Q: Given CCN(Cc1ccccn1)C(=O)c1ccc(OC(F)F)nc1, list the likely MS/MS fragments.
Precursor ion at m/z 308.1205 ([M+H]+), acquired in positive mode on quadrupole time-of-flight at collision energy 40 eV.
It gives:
peak_mz, rel_int [%]
92.0499, 2
94.0292, 3
122.0242, 100
124.0197, 3
172.0209, 45
CCS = 172.1
